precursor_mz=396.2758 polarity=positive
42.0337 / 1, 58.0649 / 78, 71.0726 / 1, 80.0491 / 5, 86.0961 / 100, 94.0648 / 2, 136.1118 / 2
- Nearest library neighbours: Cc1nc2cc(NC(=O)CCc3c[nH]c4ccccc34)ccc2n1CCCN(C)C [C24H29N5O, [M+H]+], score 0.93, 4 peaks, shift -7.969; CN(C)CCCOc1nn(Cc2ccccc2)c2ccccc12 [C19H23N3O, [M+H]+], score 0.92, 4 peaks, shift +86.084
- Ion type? [M+H]+
- Formulas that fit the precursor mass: C23H33N5O (0.0 ppm), C19H38FNO6 (+0.5 ppm), C15H35ClFN9 (-0.7 ppm), C15H37N7O3S (+1.7 ppm), C20H39F2NO2S (+4.0 ppm); 12 CHNOPSFCl formulas within 5 ppm
- what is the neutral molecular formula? C23H33N5O
- Precursor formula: C23H34N5O+
- Which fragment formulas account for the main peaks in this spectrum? 86.0961 C5H12N+, 80.0491 C5H6N+, 58.0649 C3H8N+
- Structure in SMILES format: Cc1nc2cc(NC(=O)C(CC(C)C)n3cccc3)ccc2n1CCCN(C)C
- Which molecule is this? N-{1-[3-(dimethylamino)propyl]-2-methyl-1H-benzimidazol-5-yl}-4-methyl-2-(1H-pyrrol-1-yl)pentanamide
- Instrument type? Orbitrap ID-X
- Energy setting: NCE 60
